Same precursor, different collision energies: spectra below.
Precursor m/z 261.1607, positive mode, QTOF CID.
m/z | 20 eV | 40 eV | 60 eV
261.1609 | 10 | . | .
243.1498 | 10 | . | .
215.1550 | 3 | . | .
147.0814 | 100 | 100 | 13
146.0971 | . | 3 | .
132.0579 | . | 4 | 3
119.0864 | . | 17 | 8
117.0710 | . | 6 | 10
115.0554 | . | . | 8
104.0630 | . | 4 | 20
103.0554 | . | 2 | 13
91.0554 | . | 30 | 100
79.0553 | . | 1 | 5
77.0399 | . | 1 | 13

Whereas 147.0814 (C10H11O+) is the most intense fragment under gentle conditions, 91.0554 (C7H7+) prevails under harsh ones.
Question: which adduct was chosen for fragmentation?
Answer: [M+H]+
Question: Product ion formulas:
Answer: 243.1498 C15H19N2O+, 147.0814 C10H11O+, 119.0864 C9H11+, 117.0710 C9H9+, 104.0630 C8H8+, 103.0554 C8H7+, 91.0554 C7H7+, 77.0399 C6H5+
Question: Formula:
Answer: C15H20N2O2
Question: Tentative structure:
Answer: CC(C)c1ccc(C(=O)NC2CCCNC2=O)cc1
